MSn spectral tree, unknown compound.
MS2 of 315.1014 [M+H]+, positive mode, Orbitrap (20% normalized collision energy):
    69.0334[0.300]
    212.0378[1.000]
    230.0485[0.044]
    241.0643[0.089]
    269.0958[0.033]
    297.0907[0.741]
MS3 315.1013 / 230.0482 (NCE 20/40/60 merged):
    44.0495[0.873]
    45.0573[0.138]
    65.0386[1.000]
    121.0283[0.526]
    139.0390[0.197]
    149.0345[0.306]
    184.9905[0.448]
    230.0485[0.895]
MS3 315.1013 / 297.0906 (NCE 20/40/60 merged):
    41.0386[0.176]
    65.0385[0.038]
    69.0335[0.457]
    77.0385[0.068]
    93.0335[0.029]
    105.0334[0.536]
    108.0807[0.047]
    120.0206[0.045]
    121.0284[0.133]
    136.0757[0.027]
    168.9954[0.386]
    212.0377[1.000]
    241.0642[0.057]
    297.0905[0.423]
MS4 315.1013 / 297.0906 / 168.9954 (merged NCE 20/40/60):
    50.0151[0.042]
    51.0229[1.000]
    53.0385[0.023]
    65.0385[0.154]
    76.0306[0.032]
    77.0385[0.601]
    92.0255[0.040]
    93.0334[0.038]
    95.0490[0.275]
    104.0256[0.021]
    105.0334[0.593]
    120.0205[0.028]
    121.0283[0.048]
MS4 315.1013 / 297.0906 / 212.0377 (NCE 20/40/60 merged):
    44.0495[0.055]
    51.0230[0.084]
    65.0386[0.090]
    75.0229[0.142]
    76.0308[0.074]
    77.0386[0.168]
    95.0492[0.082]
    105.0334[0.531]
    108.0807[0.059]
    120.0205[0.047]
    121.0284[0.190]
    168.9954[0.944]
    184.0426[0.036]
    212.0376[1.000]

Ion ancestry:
C13H19N2O5S+, minus C4H7NO gives C9H12NO4S+
C13H19N2O5S+, minus H2O gives C13H17N2O4S+, minus C6H12N2O gives C7H5O3S+
C13H19N2O5S+, minus H2O gives C13H17N2O4S+, minus C4H7NO gives C9H10NO3S+
FORMULA	C13H18N2O5S
SMILES	CC(CNC(=O)c1cccc(S(=O)(=O)N(C)C)c1)C(=O)O
